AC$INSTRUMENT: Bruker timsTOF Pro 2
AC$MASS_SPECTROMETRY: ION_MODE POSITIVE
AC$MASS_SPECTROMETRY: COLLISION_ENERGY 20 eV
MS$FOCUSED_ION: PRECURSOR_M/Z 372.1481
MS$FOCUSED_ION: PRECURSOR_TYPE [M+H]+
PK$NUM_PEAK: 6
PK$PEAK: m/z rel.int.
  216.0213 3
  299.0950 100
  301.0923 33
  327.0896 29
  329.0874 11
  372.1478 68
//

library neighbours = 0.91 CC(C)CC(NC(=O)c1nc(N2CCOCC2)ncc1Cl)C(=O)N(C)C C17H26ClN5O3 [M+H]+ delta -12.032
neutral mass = 371.1401
candidate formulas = C20H22ClN3O2 (+2.1 ppm), C18H18F5N3 (-3.4 ppm), C13H24F3N5S2 (-4.6 ppm); 77 CHNOPSFCl formulas within 10 ppm
formula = C20H22ClN3O2
fragments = 327.0896 C18H16ClN2O2+; 299.0950 C17H16ClN2O+
smiles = c1cc(-c2cncc(C(=O)NC3(C(=O)NCC)CCCC3)c2)ccc1Cl
